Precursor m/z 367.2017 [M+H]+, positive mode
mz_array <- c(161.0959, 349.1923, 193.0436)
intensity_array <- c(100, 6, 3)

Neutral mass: 366.1943
What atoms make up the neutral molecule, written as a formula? C22H26N2O3
Identify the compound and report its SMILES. c1cc(C(C)(C)C)ccc1C(=O)Nc1ccc(OC)c(N2CCCC2=O)c1
Instrument: Orbitrap ID-X
Which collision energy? 45% (normalized)
